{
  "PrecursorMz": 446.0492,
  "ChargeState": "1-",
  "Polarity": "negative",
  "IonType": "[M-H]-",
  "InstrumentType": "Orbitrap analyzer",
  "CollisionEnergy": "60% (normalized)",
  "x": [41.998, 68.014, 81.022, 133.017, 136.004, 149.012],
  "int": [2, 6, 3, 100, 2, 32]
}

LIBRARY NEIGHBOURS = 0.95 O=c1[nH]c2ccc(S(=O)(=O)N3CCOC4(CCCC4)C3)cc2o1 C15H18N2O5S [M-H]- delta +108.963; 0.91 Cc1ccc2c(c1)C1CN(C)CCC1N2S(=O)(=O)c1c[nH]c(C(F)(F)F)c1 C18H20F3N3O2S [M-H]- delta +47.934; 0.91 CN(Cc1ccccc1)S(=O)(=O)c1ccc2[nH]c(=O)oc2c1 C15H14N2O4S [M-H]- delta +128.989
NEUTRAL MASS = 447.0559
FORMULA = C19H17N3O6S2
SMILES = COc1ccc(CN(c2nccs2)S(=O)(=O)c2ccc3[nH]c(=O)oc3c2)c(OC)c1
NAME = N-(2,4-Dimethoxybenzyl)-2-oxo-N-(thiazol-2-yl)-2,3-dihydrobenzo[d]oxazole-6-sulfonamide
